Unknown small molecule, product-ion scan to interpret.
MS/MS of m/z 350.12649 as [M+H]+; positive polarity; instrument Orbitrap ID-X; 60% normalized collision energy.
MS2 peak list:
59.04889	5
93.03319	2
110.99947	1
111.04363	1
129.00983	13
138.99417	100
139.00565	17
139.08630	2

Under [M+H]+, neutral M equals 350.12649 - 1.0073 = 349.1192 Da.
Elemental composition C17H20ClN3O3 (-0.3 ppm, RDBE 9), picked from 36 formulas within 5 ppm.
The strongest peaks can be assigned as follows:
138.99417 C7H4ClO+, loss of C10H17N3O2
59.04889 C3H7O+, loss of C14H14ClN3O2
Formula C17H20ClN3O3 - structure C1(c2cnn(CCOC)c2)OCCC1NC(=O)c1ccc(Cl)cc1.
